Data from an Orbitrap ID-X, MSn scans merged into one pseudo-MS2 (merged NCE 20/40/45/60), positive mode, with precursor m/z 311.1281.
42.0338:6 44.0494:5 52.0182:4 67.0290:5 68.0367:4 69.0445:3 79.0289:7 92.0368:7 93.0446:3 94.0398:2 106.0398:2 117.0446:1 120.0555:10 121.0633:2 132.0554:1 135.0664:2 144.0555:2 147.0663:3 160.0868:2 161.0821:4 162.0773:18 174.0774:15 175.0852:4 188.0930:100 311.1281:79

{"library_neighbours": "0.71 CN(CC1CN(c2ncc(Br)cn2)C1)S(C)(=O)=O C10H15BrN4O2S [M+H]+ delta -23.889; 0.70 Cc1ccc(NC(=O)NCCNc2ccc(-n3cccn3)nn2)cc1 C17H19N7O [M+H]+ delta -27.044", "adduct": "[M+H]+", "formula": "C12H18N6O2S", "precursor_ion": "C12H19N6O2S+", "fragments": "188.0930 C9H10N5+, 174.0774 C8H8N5+, 162.0773 C7H8N5+, 120.0555 C6H6N3+, 92.0368 C5H4N2+, 79.0289 C4H3N2+, 44.0494 C2H6N+, 42.0338 C2H4N+", "smiles": "CCCS(=O)(=O)NCCNc1ccc(-n2cccn2)nn1"}
